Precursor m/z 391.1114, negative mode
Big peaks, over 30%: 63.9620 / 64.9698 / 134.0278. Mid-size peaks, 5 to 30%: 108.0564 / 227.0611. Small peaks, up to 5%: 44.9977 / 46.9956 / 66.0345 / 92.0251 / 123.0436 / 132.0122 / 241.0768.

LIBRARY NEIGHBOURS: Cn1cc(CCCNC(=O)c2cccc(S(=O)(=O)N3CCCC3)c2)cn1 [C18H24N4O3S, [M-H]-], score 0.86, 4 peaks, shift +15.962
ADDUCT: [M+HCOO]-
CANDIDATE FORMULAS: C13H22N4O3S2 (-0.4 ppm), C18H16F2N2O3 (+0.9 ppm), C13H19F5N2OS (-1.8 ppm), C14H20F5O2P (+3.1 ppm); 44 CHNOPSFCl formulas within 5 ppm
FORMULA: C13H22N4O3S2
FRAGMENTS: 134.0278 C4H8NO2S-, 64.9698 HO2S-, 63.9620 O2S-
RDBE: 5
SMILES: CSCC(C)(O)CNc1ccc(S(=O)(=O)NCC2CC2)nn1
INSTRUMENT: Orbitrap ID-X
COLLISION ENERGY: NCE 60%
